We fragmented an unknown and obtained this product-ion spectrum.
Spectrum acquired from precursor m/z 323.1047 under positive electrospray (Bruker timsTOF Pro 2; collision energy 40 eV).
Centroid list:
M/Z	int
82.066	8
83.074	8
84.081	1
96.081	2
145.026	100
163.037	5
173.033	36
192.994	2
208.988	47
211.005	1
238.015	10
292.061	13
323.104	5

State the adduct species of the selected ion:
[M+H]+
Elemental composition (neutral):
C13H17F3N2O2S
2D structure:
CNCC1CCN(S(=O)(=O)c2cccc(C(F)(F)F)c2)C1
